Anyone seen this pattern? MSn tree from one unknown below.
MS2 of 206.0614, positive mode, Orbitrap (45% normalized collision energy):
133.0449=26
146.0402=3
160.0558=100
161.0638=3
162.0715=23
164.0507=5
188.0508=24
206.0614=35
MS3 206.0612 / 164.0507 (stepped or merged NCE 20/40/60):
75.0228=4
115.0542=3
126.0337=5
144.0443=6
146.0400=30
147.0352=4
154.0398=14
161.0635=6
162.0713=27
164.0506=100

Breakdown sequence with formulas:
C11H9FNO2+, minus C2H2O gives C9H7FNO+
Q: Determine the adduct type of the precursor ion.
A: [M+H]+
Q: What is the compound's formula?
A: C11H8FNO2
Q: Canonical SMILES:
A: Cc1nc2cc(F)ccc2cc1C(=O)O
Q: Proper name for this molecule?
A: 7-fluoro-2-methylquinoline-3-carboxylic acid
